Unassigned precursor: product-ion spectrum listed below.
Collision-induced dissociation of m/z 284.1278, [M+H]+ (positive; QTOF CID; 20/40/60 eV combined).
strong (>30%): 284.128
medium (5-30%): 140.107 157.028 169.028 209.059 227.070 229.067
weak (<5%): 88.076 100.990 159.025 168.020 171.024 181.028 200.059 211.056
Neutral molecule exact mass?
283.1200
Give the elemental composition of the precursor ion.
C12H19ClN5O+
Dominant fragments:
227.070 C9H12ClN4O+; 209.059 C9H10ClN4+; 157.028 C5H6ClN4+
Molecular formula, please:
C12H18ClN5O
Equivalents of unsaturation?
6
Propose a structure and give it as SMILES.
CN1CCOC2CCN(c3ncnc(N)c3Cl)CC21
Identified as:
5-chloro-6-{4-methyl-octahydro-2H-pyrido[4,3-b][1,4]oxazin-6-yl}pyrimidin-4-amine
